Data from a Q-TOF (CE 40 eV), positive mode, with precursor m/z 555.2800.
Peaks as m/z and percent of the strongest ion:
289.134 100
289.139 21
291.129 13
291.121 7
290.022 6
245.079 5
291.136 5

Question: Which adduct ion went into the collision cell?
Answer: [2M+Na]+
Question: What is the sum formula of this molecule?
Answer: C14H22N2OS
Question: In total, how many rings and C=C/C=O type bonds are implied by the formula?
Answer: 5
